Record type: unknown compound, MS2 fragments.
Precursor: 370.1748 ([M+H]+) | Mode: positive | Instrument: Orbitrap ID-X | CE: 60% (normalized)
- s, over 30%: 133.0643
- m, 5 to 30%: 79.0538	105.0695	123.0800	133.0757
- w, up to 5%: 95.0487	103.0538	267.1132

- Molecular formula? C20H23N3O4
- Connectivity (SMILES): C1COCCN1C(=O)c1cc(NC(=O)c2ccc(C)c(C)c2)c(=O)n(C)c1
